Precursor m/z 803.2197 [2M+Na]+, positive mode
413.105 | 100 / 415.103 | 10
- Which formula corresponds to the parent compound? C21H18N4O2S
- Which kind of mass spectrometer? Bruker timsTOF Pro 2
- CE: stepped 20/40/60 eV
- Collision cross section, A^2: 276.4
